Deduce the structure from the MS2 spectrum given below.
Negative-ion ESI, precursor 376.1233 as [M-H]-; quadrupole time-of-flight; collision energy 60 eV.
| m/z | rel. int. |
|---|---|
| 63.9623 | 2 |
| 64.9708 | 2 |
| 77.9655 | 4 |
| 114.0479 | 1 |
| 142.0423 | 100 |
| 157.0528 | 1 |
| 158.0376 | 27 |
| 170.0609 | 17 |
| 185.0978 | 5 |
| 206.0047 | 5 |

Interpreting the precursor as [M-H]- gives M = 376.1233 + 1.0073, i.e. 377.1306 Da.
With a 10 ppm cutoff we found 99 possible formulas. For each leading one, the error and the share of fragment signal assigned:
C10H25FN5O5PS +2.0 ppm, 100%
C19H23NO5S +2.3 ppm, 100%
C17H20FN5O2S -4.2 ppm, 100%
Candidate C19H23NO5S preferred (+2.3 ppm, RDBE 9); candidates such as C17H20FN5O2S achieve the same coverage only with more heteroatom kinds.
Annotated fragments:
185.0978 C13H13O-, loss of C6H9NO4S
142.0423 C10H6O-, loss of C9H16NO4S
77.9655 NO2S-, loss of C19H22O3
Explained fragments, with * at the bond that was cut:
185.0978 *c1ccc(OCCC)c2ccccc12
142.0423 *Oc1ccc(*)c2ccccc12
Our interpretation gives 1-[(4-propoxynaphthalen-1-yl)sulfonyl]piperidine-4-carboxylic acid (C19H23NO5S): CCCOc1ccc(S(=O)(=O)N2CCC(C(=O)O)CC2)c2ccccc12
